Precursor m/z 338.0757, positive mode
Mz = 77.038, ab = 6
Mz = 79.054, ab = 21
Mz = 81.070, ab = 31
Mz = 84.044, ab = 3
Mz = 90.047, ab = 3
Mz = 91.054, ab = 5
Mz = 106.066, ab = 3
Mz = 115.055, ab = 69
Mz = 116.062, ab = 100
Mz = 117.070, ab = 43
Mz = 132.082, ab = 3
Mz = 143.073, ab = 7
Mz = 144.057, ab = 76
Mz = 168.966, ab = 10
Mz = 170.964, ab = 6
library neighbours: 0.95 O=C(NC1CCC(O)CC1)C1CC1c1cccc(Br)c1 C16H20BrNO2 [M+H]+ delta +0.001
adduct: [M+H]+
neutral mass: 337.0677
formula: C16H20BrNO2
precursor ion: C16H21BrNO2+
fragments: 144.057 C10H8O+; 116.062 C9H8+; 115.055 C9H7+
smiles: O=C(NC1CCC(O)CC1)C1CC1c1ccc(Br)cc1
instrument: Bruker timsTOF Pro 2
collision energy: 60 eV
ccs: 182.9
